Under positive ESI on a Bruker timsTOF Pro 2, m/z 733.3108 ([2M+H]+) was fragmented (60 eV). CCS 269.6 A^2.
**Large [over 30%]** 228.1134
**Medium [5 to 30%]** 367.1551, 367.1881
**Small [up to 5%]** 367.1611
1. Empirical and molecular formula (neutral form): C20H22N4OS
2. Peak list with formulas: 228.1134 C13H14N3O+
3. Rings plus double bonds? 12
4. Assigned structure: Cc1ccc(C)c(-n2ncc(NC(=O)N3CCc4sccc4C3)c2C)c1
